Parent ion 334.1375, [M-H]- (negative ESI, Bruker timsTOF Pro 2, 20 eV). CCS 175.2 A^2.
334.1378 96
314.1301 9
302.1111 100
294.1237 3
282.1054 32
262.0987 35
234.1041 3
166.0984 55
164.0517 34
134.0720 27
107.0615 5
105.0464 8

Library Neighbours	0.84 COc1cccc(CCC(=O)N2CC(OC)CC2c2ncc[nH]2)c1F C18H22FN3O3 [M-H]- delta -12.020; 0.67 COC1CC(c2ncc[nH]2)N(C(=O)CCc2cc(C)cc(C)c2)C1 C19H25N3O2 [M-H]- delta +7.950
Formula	C17H19F2N3O2
Fragments	302.1111 C16H14F2N3O-; 282.1054 C16H13FN3O-; 262.0987 C16H12N3O-; 166.0984 C8H12N3O-; 164.0517 C9H7FNO-
Smiles	COC1CC(c2ncc[nH]2)N(C(=O)CCc2cccc(F)c2F)C1
